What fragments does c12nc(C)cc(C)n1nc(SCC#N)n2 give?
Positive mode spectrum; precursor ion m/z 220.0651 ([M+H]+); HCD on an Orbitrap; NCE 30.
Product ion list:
over 30%: [180.0467 [C7H8N4S+]]
5 to 30%: [134.0715, 149.0824 [C7H9N4+], 220.0655 [C9H10N5S+]]
up to 5%: [193.0546 [C8H9N4S+]]
